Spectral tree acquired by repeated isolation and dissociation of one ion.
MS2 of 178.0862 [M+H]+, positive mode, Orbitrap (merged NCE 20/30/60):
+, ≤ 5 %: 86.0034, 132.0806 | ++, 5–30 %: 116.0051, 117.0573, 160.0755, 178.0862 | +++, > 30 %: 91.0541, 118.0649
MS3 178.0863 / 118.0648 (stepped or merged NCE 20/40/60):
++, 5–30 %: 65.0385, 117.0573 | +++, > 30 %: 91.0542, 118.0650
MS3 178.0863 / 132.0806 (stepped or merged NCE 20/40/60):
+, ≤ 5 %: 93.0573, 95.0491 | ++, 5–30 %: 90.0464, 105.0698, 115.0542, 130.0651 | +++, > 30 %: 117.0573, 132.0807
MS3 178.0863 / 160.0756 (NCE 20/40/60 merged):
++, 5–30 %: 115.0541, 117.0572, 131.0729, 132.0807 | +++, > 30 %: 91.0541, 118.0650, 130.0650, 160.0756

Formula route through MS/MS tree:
C10H12NO2+, minus C2H4O2 gives C8H8N+
C10H12NO2+, minus CH2O2 gives C9H10N+
C10H12NO2+, minus H2O gives C10H10NO+
What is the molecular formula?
C10H11NO2
Which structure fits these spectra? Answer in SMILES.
O=C(O)CC1CNc2ccccc21
